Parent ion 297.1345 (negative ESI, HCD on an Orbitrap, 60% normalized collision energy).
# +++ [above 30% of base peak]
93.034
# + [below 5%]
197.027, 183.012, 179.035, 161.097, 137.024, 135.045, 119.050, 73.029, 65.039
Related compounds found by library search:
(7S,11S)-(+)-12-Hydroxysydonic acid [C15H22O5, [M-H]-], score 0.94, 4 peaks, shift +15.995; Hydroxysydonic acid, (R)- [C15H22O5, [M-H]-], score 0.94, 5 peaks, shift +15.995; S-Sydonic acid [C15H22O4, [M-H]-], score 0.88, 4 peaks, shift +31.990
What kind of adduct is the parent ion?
[M-H]-
Best-fit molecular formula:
C15H22O6
MS2 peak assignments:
137.024 C7H5O3-, 135.045 C8H7O2-, 93.034 C6H5O-
Compound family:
Sesquiterpenoids
Structural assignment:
OC(=O)c1ccc(C(C)(O)CCCC(C)(O)CO)c(O)c1
Name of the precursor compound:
3-hydroxy-4-(2,6,7-trihydroxy-6-methylheptan-2-yl)benzoic acid
